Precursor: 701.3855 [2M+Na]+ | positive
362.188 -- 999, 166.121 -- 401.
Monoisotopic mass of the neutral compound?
339.1980
Which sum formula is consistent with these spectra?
C17H29N3O2S
Groups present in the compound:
alcohol; urea; thiazole
Propose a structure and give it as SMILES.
CCc1nc(CCNC(=O)N(C)CC2CCCCC2O)sc1C
Instrument:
Bruker timsTOF Pro 2
Which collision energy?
60 eV
